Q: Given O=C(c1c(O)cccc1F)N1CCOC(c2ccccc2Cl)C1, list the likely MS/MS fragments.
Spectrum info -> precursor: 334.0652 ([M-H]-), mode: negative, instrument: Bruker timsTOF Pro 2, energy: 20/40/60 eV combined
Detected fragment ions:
334.0642	100	C17H14ClFNO3-
111.0252	39	C6H4FO-
180.0468	35	C9H7FNO2-
153.0126	17
155.0143	8
110.0178	3
124.0345	2
150.0379	2	C8H5FNO-
Ion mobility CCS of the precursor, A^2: 249.1
